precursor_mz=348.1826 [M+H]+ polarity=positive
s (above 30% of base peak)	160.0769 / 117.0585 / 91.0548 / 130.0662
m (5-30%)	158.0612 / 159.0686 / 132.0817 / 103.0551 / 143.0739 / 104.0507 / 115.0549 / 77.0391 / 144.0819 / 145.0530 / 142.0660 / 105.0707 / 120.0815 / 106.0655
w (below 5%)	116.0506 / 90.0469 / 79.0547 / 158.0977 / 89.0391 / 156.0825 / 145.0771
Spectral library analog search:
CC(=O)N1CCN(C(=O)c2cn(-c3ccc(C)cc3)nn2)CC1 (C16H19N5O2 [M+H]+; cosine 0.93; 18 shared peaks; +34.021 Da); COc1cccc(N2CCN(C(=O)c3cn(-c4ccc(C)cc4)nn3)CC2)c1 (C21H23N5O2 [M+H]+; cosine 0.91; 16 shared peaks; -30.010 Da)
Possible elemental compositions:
C20H21N5O (+2.1 ppm), C12H22F5N5O (+2.5 ppm), C11H27ClFN5O4 (+5.1 ppm); 40 CHNOPSFCl formulas within 10 ppm
Best-fit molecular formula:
C20H21N5O
Annotation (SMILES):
Cc1ccc(-n2cc(C(=O)N3CCN(c4ccccc4)CC3)nn2)cc1
Instrument:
Bruker timsTOF Pro 2
Which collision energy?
60 eV
Collision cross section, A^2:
192.9
